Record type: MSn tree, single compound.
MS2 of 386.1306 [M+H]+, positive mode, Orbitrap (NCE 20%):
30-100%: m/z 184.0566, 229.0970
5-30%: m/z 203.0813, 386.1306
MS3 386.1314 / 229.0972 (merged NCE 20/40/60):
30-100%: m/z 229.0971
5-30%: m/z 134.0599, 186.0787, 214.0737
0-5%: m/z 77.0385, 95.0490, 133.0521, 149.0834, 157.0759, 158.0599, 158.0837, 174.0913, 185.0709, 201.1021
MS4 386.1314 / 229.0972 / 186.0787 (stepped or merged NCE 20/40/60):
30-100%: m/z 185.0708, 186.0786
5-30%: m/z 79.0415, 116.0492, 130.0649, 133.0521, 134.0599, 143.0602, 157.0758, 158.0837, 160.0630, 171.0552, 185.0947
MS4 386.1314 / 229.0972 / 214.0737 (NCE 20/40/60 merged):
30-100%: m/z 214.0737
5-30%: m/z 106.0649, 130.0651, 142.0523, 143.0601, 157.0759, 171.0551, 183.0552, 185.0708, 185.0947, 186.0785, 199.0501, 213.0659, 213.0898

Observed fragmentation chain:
C20H18F2N3O3+, minus C7H5F2NO gives C13H13N2O2+, minus C2H3O gives C11H10N2O+
C20H18F2N3O3+, minus C7H5F2NO gives C13H13N2O2+, minus CH3 gives C12H10N2O2+
Formula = C20H17F2N3O3
Smiles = COc1ccc(-c2ccc(=O)n(CCNC(=O)c3c(F)cccc3F)n2)cc1
